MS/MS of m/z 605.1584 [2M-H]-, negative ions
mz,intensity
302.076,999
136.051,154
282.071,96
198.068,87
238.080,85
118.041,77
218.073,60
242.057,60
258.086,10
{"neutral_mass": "303.0831", "formula": "C12H12F3N3O3", "fragments": "302.076 C12H11F3N3O3-; 238.080 C11H10F2N3O-; 198.068 C11H8N3O-; 136.051 C6H6N3O-; 118.041 C6H4N3-", "smiles": "Nc1ccncc1C(=O)N1CC(C(=O)O)C(C(F)(F)F)C1", "name": "(3S,4S)-1-(4-aminopyridine-3-carbonyl)-4-(trifluoromethyl)pyrrolidine-3-carboxylic acid", "instrument": "Bruker timsTOF Pro 2", "collision_energy": "40 eV", "ccs": "223.3"}
